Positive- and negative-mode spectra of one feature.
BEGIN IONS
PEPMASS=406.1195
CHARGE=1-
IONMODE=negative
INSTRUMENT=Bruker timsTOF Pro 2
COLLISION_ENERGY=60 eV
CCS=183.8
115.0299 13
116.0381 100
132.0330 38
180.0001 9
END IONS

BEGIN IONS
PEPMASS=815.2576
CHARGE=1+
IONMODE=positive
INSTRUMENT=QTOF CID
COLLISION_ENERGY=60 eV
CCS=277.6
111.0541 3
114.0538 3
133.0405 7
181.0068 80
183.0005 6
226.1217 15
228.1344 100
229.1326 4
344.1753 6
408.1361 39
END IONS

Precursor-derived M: 407.1268 from 406.1195 as [M-H]-, 407.1252 from 815.2576 as [2M+H]+.
Best-fit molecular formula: C17H21N5O5S. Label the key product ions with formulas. from the [M-H]- precursor, 116.0381 C7H4N2-; 115.0299 C7H3N2-. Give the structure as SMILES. O=C(C(=O)N1CCN(S(=O)(=O)c2c[nH]c3ncccc23)CC1)N1CCOCC1.
